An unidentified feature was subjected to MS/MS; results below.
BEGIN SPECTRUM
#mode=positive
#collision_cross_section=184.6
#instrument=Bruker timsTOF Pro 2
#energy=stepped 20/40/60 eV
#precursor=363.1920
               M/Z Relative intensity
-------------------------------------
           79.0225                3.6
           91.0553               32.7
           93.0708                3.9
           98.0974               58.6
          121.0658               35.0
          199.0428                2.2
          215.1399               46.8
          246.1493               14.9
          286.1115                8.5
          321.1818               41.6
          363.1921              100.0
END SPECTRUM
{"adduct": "[M+H]+", "neutral_losses": "C2H2O (ketene) to 321.1818", "formula": "C19H26N2O5", "smiles": "OC(=O)CN(C(C)=O)C1CCCN(C(=O)Cc2ccccc2OC)CC1"}
